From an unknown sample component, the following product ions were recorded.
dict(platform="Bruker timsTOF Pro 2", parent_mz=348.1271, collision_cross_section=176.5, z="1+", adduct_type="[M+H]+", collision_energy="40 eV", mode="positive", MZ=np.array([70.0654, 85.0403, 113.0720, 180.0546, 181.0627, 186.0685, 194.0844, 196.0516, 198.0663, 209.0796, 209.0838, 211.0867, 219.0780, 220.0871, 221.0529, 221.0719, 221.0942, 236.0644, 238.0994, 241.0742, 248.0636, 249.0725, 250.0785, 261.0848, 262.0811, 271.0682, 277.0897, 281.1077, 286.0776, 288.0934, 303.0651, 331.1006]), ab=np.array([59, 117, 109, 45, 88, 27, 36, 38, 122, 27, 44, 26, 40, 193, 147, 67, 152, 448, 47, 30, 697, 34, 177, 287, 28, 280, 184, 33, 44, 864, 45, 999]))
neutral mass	347.1194
neutral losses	H3N (ammonia) to 331.1006
formula	C16H15F2N5O2
groups	nitrile; urea; benzene ring; pyridine; pyrrolidine
smiles	N#Cc1cnc2ccc(OC(F)F)cc2c1N1CCC(NC(N)=O)C1
